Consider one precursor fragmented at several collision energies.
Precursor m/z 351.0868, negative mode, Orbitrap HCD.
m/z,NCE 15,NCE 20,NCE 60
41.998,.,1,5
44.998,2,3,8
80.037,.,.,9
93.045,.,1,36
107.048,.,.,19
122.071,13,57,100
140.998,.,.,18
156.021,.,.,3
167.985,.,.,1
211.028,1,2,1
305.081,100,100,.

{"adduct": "[M+HCOO]-", "fragments": "305.081 C14H14ClN4O2-", "formula": "C14H15ClN4O2", "name": "N-(5-CHLORO-2-METHOXYPHENYL)-1H,4H,5H,6H,7H-IMIDAZO[4,5-C]PYRIDINE-5-CARBOXAMIDE", "smiles": "COc1ccc(Cl)cc1NC(=O)N1CCc2nc[nH]c2C1"}
